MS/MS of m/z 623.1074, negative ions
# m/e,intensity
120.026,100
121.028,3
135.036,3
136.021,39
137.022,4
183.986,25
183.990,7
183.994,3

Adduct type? [2M-H]-. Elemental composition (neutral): C13H13FN2O4S. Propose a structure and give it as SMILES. CC1(C(=O)O)CCCN1S(=O)(=O)c1cccc(F)c1C#N. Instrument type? Bruker timsTOF Pro 2. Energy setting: 60 eV. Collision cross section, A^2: 222.7.
